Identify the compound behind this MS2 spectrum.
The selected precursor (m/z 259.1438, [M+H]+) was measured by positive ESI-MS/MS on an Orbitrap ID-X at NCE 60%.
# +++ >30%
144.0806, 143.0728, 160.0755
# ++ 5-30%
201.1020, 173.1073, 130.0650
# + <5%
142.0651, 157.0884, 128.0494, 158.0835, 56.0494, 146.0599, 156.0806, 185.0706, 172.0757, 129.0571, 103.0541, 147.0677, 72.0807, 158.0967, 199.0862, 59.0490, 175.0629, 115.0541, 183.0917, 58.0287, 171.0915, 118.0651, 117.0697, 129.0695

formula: C15H18N2O2
smiles: Cc1cc(C(=O)N(C)C(C)CO)c2ccccc2n1
